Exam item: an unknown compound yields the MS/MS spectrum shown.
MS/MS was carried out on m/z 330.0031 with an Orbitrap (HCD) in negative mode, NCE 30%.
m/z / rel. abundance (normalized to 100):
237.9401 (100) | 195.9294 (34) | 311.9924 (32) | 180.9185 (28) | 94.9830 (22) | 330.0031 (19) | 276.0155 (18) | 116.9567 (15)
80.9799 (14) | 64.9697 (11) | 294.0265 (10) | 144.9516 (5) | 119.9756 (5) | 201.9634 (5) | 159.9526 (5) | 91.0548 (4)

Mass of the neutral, [M-H]- basis: 330.0031 + 1.0073 = 331.0104 Da
Searched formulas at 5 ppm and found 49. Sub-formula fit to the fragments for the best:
C13H14ClNO3S2 0.0 ppm, 100%
C12H14NO4PS2 +0.6 ppm, 91%
C8H15Cl2N5OS2 +2.6 ppm, 91%
C9H15FNO5PS2 -2.9 ppm, 91%
C10H15ClFNO4S2 -3.4 ppm, 100%
Coverage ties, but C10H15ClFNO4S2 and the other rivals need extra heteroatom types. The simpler C13H14ClNO3S2 is right (0.0 ppm; RDBE 7).
Identify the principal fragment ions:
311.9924 C13H11ClNO2S2-, loss of water (H2O)
276.0155 C13H10NO2S2-, loss of ClH3O
237.9401 C6H5ClNO3S2-, loss of toluene (C7H8)
195.9294 C4H3ClNO2S2-, loss of C9H10O
180.9185 C4H2ClO2S2-, loss of C9H11NO
116.9567 C4H2ClS-, loss of C9H11NO3S
80.9799 C4HS-, loss of C9H12ClNO3S
All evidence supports C13H14ClNO3S2 with the connectivity O=S(=O)(NCC(O)Cc1ccccc1)c1ccc(Cl)s1.
